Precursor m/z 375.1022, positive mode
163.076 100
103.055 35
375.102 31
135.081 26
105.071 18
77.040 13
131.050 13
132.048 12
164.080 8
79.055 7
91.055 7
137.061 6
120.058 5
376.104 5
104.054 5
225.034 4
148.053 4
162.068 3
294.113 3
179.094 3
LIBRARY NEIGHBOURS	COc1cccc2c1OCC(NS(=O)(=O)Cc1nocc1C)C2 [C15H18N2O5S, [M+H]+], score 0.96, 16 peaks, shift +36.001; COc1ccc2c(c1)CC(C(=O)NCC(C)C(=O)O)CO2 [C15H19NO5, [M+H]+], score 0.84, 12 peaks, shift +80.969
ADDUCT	[M+H]+
NEUTRAL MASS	374.0936
FORMULA	C18H18N2O5S
PRECURSOR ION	C18H19N2O5S+
SMILES	COc1cccc2c1OCC(NS(=O)(=O)Cc1noc3ccccc13)C2
INSTRUMENT	Bruker timsTOF Pro 2
COLLISION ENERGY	20/40/60 eV combined
CCS	176.7
